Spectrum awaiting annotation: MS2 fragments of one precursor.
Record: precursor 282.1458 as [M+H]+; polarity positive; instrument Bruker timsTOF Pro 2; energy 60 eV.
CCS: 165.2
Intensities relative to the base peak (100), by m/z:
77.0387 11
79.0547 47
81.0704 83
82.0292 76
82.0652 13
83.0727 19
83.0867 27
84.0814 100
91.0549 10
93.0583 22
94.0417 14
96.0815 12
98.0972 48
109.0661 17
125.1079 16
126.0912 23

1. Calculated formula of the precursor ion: C13H20N3O4+
2. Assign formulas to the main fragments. 84.0814 C5H10N+, 82.0292 C4H4NO+, 81.0704 C6H9+
3. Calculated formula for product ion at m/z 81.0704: C6H9+
4. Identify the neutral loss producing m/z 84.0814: C8H10N2O4
5. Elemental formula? C13H19N3O4
6. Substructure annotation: amide, lactam, methoxy
7. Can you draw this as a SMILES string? COCc1nocc1C(=O)NC1CCC(=O)NC1(C)C
8. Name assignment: N-(2,2-dimethyl-6-oxopiperidin-3-yl)-3-(methoxymethyl)-1,2-oxazole-4-carboxamide
